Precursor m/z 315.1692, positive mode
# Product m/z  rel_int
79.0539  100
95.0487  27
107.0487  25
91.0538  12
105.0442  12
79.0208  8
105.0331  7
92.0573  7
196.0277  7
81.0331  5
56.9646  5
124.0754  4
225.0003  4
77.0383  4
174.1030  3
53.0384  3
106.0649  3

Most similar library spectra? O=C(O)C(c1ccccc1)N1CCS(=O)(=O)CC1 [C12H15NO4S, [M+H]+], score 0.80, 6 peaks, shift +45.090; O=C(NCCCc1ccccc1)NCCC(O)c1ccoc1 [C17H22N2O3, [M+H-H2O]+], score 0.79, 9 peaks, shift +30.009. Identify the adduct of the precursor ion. [M+H-H2O]+. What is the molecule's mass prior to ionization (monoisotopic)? 332.1736. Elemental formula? C18H24N2O4. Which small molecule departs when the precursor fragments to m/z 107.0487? C11H16N2O2. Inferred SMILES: CCCCOc1ccc(NC(=O)NCCC(O)c2ccoc2)cc1. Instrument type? Orbitrap ID-X. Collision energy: 60% (normalized).
